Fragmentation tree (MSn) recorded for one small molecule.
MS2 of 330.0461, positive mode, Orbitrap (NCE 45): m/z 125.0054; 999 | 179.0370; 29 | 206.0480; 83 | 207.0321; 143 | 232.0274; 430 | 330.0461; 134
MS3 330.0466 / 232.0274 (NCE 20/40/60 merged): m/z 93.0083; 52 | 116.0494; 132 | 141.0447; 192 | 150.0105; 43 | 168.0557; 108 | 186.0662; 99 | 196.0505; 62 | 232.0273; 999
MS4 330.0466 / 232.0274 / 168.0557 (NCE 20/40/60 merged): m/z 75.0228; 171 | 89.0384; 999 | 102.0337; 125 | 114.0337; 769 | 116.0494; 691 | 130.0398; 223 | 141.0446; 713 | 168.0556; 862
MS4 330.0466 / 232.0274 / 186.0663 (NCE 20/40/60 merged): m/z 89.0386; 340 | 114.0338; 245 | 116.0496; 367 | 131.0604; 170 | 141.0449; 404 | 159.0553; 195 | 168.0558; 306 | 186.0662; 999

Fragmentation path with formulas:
C16H13ClN3OS+, minus C5H6S gives C11H7ClN3O+, minus CHClO gives C10H6N3+
{"adduct": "[M+H]+", "formula": "C16H12ClN3OS", "smiles": "Cc1ccc(C(=O)Nc2cnc(-c3cccc(Cl)c3)nc2)s1"}
